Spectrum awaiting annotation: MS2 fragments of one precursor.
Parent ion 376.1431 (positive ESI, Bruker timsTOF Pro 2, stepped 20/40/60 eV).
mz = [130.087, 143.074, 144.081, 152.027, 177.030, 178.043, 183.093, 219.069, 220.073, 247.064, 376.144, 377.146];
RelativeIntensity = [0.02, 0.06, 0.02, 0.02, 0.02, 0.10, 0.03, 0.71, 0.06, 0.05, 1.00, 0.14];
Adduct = [M+H]+
Formula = C19H22ClN3O3
Groups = carboxylic acid, amide, benzene ring, piperidine, pyrazole, aryl chloride
Smiles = Cc1nn(-c2ccc(Cl)cc2)c(C)c1CC(=O)N1CCC(C(=O)O)CC1
